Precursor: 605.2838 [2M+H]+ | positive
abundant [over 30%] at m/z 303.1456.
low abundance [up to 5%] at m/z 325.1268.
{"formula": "C15H18N4O3", "precursor_ion": "C30H37N8O6+", "fragments": "303.1456 C15H19N4O3+", "instrument": "Bruker timsTOF Pro 2", "collision_energy": "20 eV", "ccs": "248.4"}
